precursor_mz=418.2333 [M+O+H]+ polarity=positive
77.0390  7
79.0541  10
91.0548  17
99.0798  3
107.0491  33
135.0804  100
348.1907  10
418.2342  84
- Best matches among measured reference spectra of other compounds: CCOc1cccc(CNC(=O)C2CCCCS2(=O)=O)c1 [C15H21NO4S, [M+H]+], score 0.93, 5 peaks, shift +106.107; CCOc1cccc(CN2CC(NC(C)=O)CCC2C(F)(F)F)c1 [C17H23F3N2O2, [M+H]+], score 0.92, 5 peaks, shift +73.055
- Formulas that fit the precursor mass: C22H31N3O4 (-0.9 ppm), C15H31N9O2S (-2.6 ppm), C19H32FN3O5 (-3.7 ppm), C17H37ClFN3O2S (+8.0 ppm), C23H29F2N3O (+8.1 ppm); 57 CHNOPSFCl formulas within 10 ppm
- what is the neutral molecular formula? C22H31N3O4
- Any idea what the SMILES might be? CCOc1cccc(CN2CCC(OCC)(c3nc(C4CCCO4)no3)CC2)c1
- Instrument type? Bruker timsTOF Pro 2
- Energy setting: stepped 20/40/60 eV
- CCS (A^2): 211.2
